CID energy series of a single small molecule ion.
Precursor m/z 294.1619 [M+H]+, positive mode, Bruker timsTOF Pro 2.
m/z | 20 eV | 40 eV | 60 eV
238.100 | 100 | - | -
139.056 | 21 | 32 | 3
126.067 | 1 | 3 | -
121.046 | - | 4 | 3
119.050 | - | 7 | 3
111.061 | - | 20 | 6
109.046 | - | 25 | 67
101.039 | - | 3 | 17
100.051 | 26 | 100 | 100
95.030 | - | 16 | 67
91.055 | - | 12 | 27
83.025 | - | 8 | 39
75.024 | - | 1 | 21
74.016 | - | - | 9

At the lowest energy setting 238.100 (C11H13FN3O2+) is the base peak; at the highest, 100.051 (C3H6N3O+) is.
- For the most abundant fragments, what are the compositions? 238.100 C11H13FN3O2+, 139.056 C8H8FO+, 111.061 C7H8F+, 109.046 C7H6F+, 100.051 C3H6N3O+, 95.030 C6H4F+
- what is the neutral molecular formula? C15H20FN3O2
- Propose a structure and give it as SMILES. Cc1nn(C(C)(C)C)c(=O)n1CCOc1cccc(F)c1
